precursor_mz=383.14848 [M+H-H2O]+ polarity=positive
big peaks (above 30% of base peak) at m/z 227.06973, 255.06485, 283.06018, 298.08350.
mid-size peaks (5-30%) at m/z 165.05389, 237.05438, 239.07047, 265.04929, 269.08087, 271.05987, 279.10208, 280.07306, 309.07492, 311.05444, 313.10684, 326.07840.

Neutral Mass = 400.1522
Candidate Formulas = C22H24O7 (-1.1 ppm), C14H26ClFN4O6 (-1.8 ppm), C15H26F6O3S (+2.7 ppm); 71 CHNOPSFCl formulas within 5 ppm
Formula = C22H24O7
Class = Phenylpropanoids and polyketides / Tannins
Np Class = Shikimates and Phenylpropanoids / Lignans / Dibenzocyclooctadienes lignans
Smiles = c1(OC)c2c(cc3c1C14C(=O)C(OC)=C(OC)C=C1CC(C)C4(C)C3O)OCO2
Name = Heteroclitin G
Main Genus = Kadsura
Instrument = Orbitrap ID-X
Collision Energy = NCE 60
